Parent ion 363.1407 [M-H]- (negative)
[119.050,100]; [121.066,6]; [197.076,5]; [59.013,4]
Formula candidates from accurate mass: C15H23ClF2N4O2 (+0.6 ppm), C14H23F2N4O3P (+1.1 ppm), C23H21FO3 (+1.4 ppm), C18H25ClN4S (-2.4 ppm); 45 CHNOPSFCl formulas within 5 ppm
From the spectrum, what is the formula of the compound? C23H21FO3
Which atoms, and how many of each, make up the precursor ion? C23H20FO3-
Annotate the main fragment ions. 197.076 C14H10F-; 121.066 C8H9O-; 119.050 C8H7O-
Which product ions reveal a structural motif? 59.013 = acetate or sugar cross-ring ion
What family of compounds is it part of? Benzene and substituted derivatives / Biphenyls and derivatives
Which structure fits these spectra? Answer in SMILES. Cc1ccc(-c2ccc(F)cc2COc2ccc(CCC(=O)O)cc2)cc1
Instrument: Orbitrap ID-X
Collision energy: 60% (normalized)
